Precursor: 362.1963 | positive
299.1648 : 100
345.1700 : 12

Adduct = [M+NH4]+
Formula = C20H24O5
Class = Organoheterocyclic compounds > Lactones > Delta valerolactones
Np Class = Terpenoids; Diterpenoids
Groups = lactone, furan
Name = Isochiliolide lactone
Smiles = CC1CCC2(C)C3(C)CCC2(OC3=O)C12CC(c1ccoc1)OC2=O
Main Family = Asteraceae
Instrument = Orbitrap ID-X
Collision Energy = NCE 20
